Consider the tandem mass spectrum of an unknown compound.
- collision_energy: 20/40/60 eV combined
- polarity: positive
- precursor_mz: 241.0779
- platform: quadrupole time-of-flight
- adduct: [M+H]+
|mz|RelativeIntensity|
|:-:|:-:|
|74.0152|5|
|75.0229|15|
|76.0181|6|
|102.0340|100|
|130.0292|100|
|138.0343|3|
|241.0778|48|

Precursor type [M+H]+; M(neutral) = 241.0779 - 1.0073 = 240.0706 Da.
Elemental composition C14H9FN2O (+3.1 ppm, RDBE 11), picked from 18 formulas within 10 ppm.
Here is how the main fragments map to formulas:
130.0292 C8H4NO+, loss of C6H6FN
102.0340 C7H4N+, loss of C7H6FNO
75.0229 C6H3+, loss of C8H7FN2O
74.0152 C6H2+, loss of C8H8FN2O
These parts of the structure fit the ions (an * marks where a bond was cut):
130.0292 *C(=O)c1cccc(C#N)c1
102.0340 *c1cccc(C#N)c1
The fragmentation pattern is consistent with N#Cc1cccc(C(=O)Nc2ccccc2F)c1, formula C14H9FN2O.
